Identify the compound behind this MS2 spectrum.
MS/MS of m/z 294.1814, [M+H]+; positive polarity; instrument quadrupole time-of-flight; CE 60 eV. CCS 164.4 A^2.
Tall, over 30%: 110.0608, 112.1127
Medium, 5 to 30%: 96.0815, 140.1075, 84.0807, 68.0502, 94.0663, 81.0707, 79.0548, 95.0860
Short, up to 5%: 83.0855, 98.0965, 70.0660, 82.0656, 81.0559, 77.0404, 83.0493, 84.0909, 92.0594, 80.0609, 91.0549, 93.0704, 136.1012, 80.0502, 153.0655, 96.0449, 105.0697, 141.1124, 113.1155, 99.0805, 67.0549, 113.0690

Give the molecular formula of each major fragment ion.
112.1127 C7H14N+, 110.0608 C6H8NO+, 96.0815 C6H10N+
What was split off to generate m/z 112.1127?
C8H10N2O3
Formula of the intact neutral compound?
C15H23N3O3
What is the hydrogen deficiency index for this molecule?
6
Substructures:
amide, lactam
Structure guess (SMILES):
Cc1nc(C)c(CNC(=O)CN2CCCCCCC2=O)o1
